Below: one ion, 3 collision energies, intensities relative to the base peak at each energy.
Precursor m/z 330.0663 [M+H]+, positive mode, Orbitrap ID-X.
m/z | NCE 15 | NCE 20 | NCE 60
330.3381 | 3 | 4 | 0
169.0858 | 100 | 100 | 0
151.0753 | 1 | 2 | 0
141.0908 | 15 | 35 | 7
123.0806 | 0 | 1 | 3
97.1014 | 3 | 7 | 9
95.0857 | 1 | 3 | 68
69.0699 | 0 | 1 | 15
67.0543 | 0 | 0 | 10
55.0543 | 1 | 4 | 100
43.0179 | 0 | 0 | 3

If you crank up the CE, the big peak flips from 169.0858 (C9H13O3+) to 55.0543 (C4H7+).
Formula: C15H17Cl2NO3. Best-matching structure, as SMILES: CC1CC(CC(C)C(=O)Nc2cc(Cl)ccc2Cl)C(=O)O1.
